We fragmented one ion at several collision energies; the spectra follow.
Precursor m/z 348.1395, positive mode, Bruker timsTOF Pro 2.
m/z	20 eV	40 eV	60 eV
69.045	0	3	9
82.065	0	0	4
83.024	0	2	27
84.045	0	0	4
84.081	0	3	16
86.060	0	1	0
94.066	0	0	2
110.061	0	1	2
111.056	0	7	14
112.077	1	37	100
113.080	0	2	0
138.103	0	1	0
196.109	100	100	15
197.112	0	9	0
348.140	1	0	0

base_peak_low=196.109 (C9H14N3O2+); base_peak_high=112.077 (C6H10NO+)
ADDUCT: [M+H]+
FRAGMENTS: 196.109 C9H14N3O2+, 112.077 C6H10NO+, 84.081 C5H10N+, 83.024 C3H3N2O+
FORMULA: C12H16F3N7O2
SMILES: Cc1noc(C2CN(Cc3nnnn3CC(F)(F)F)CC(C)O2)n1
